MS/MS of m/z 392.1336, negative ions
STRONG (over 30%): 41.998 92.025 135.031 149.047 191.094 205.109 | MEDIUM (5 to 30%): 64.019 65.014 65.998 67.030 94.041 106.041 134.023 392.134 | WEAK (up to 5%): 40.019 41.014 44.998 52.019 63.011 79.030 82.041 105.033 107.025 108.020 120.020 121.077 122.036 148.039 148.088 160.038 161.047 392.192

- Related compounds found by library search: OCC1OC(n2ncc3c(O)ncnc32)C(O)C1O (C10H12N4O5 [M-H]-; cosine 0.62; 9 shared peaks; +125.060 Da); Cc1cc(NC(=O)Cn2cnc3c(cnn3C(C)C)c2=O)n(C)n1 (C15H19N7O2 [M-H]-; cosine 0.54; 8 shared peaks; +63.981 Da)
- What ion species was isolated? [M-H]-
- Formulas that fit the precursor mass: C14H23F4NO7 (-0.5 ppm), C18H18F3N5O2 (-1.0 ppm), C12H28NO11P (+2.2 ppm), C12H23ClF3N5O4 (+4.6 ppm); 61 CHNOPSFCl formulas within 5 ppm
- Give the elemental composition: C18H18F3N5O2
- Looking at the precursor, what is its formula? C18H17F3N5O2-
- Give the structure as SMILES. n1cn(CC(=O)Nc2ccccc2C(F)(F)F)c(=O)c2cnn(C(C)(C)C)c12
- Instrument: Orbitrap ID-X, MSn scans merged into one pseudo-MS2
- Which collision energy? stepped or merged NCE 20/40/45/60
